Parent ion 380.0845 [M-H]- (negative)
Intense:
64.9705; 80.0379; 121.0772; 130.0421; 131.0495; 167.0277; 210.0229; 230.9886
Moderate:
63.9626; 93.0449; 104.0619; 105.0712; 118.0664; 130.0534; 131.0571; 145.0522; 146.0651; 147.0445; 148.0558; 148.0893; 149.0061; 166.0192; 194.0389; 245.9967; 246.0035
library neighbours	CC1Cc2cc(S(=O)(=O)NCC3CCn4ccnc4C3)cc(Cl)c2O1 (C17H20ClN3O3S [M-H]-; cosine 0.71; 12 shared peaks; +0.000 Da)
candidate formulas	C17H20ClN3O3S (+1.0 ppm), C15H25ClNO4PS (-3.3 ppm), C16H25Cl2NO3S (-3.8 ppm), C15H13F2N5O5 (+8.7 ppm); 153 CHNOPSFCl formulas within 10 ppm
formula	C17H20ClN3O3S
groups	sulfonamide; benzene ring; imidazole; aryl chloride
smiles	CC1Cc2cc(S(=O)(=O)NCC3CCc4nccn4C3)cc(Cl)c2O1
name	7-chloro-N-({5H,6H,7H,8H-imidazo[1,2-a]pyridin-6-yl}methyl)-2-methyl-2,3-dihydro-1-benzofuran-5-sulfonamide
instrument	Bruker timsTOF Pro 2
collision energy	60 eV
ccs	193.9
